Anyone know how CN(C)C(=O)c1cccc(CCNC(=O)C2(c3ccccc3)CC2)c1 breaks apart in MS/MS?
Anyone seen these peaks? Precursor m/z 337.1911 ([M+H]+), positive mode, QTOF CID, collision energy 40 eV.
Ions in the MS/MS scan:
{"mz_array": [91.0543, 103.0544, 105.0701, 115.0542, 117.0701, 131.0495, 133.0644, 145.0652, 148.0761, 174.0554, 176.1075, 219.1120, 229.1010, 246.1274, 292.1333], "intensity_array": [9, 18, 6, 19, 100, 76, 6, 6, 5, 20, 8, 5, 6, 11, 27], "ann": ["C7H7+", "C8H7+", "C8H9+", "C9H7+", "C9H9+", "C9H7O+", "C9H9O+", "C10H9O+", "C9H10NO+", "C10H8NO2+", "C11H14NO+", "C12H15N2O2+", "", "C18H16N+", "C19H18NO2+"]}
Ion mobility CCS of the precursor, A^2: 178.8
